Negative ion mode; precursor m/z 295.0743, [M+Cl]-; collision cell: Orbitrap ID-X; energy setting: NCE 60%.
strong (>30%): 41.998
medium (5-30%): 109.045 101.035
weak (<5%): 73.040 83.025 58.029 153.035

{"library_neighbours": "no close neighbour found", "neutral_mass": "260.1049", "candidate_formulas": "C15H16O4 (+0.2 ppm), C7H18ClFN4O3 (-1.0 ppm), C13H18F2OS (+1.0 ppm); 11 CHNOPSFCl formulas within 5 ppm", "formula": "C15H16O4", "rdbe": "8", "class": "Dioxanes / 1,4-dioxanes", "np_class": "Terpenoids > Sesquiterpenoids > Germacrane sesquiterpenoids", "name": "Linderane", "smiles": "CC1=CCCC23OC2C(OC3=O)c2c(C)coc2C1", "main_genus": "Neolitsea"}
